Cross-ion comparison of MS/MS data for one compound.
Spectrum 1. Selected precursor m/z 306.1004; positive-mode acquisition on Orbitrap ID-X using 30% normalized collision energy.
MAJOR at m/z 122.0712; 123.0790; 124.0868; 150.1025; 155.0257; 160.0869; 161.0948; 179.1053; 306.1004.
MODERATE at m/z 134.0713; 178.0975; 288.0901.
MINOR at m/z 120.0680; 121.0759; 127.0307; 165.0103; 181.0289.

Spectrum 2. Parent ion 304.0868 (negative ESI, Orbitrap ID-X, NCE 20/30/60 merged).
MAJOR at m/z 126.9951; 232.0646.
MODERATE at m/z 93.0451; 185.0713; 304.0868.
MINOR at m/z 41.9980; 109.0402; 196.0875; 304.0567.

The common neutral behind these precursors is 305.0931 from 306.1004 as [M+H]+, 305.0941 from 304.0868 as [M-H]-.
Question: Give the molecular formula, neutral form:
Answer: C15H16ClN3O2
Question: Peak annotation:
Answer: from the [M+H]+ precursor, 179.1053 C9H13N3O+; 155.0257 C8H8ClO+; 150.1025 C8H12N3+; 123.0790 C6H9N3+; 122.0712 C6H8N3+
Question: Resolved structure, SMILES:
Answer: Cc1cc(CNC(=O)C(C)Oc2cccc(Cl)c2)ncn1
Question: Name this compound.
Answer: 2-(3-chlorophenoxy)-N-[(6-methylpyrimidin-4-yl)methyl]propanamide
